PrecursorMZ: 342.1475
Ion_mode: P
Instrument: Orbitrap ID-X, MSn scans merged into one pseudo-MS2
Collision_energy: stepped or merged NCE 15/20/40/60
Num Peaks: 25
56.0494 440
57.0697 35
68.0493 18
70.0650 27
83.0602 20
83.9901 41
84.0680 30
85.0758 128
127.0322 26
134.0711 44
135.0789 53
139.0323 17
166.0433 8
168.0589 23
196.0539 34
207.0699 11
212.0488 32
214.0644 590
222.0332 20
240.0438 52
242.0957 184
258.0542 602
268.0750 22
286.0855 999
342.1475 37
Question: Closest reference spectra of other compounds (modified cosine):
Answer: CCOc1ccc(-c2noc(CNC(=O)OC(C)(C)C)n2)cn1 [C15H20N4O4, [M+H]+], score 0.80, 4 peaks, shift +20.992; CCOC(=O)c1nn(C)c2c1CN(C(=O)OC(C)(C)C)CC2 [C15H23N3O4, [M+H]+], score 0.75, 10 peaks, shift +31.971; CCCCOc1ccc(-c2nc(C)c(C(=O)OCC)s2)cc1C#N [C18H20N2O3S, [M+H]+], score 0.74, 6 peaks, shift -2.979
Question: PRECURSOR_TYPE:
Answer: [M+H]+
Question: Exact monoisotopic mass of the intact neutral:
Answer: 341.1409
Question: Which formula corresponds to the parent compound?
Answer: C15H23N3O4S
Question: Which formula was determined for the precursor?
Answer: C15H24N3O4S+
Question: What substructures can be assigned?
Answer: ester; carbamate; piperazine; thiazole
Question: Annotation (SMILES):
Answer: CCOC(=O)c1csc(N2CCN(C(=O)OC(C)(C)C)CC2)n1
